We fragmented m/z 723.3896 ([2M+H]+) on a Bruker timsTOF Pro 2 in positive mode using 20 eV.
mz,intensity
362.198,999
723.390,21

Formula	C21H23N5O
Precursor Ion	C42H47N10O2+
Fragments	362.198 C21H24N5O+
Rdbe	13
